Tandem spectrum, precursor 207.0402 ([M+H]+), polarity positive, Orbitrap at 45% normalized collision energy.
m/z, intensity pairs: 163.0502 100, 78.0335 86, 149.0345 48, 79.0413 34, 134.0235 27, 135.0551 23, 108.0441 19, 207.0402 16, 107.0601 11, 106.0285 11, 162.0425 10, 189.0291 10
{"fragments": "163.0502 C8H7N2O2+; 149.0345 C7H5N2O2+; 135.0551 C7H7N2O+; 134.0235 C7H4NO2+; 108.0441 C6H6NO+; 107.0601 C6H7N2+; 79.0413 C5H5N+; 78.0335 C5H4N+", "neutral_losses": "CO2 (carbon dioxide) to 163.0502", "formula": "C9H6N2O4", "groups": "carboxylic acid, imide, pyridine", "smiles": "O=C(O)CN1C(=O)c2ccncc2C1=O"}
